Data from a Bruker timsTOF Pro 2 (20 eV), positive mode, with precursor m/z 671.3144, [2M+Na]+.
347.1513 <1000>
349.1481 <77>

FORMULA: C15H24N4O2S
FRAGMENTS: 347.1513 C15H24N4NaO2S+
